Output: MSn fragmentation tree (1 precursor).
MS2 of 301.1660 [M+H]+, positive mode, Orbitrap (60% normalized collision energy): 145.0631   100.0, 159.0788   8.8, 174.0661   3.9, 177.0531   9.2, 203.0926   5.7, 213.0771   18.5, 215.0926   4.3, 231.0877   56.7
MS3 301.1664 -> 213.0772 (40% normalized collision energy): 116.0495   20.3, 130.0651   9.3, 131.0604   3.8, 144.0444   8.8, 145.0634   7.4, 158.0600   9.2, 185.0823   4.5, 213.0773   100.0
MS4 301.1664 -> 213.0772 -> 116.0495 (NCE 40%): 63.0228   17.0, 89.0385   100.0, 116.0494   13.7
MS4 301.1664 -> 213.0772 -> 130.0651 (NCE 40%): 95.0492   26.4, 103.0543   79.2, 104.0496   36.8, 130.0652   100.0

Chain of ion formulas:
C16H21N4O2+ -(C5H12O)-> C11H9N4O+ -(C3H3N3O)-> C8H6N+
C16H21N4O2+ -(C5H12O)-> C11H9N4O+ -(C2HN3O)-> C9H8N+
Question: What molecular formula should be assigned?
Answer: C16H20N4O2
Question: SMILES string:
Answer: C1CN(C(=O)c2ccc(-n3cnnc3)cc2)C(C)(CC)CO1
